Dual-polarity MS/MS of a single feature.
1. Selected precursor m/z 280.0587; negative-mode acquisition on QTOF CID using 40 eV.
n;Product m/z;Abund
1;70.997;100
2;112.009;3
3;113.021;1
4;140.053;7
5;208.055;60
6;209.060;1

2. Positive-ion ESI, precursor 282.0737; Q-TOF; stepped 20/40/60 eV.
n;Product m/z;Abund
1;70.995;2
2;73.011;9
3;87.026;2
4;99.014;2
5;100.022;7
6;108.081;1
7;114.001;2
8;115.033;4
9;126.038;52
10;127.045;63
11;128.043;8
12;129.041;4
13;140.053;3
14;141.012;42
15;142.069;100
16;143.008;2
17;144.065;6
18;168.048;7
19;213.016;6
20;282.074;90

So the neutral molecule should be 281.0660 from 280.0587 as [M-H]-, 281.0664 from 282.0737 as [M+H]+.
- Formula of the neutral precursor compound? C12H15N3OS2
- What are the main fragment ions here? from the [M-H]- precursor, 140.053 C7H10NS-
- Suggested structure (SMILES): Cc1cnc(NC(=O)c2sc(C(C)C)nc2C)s1
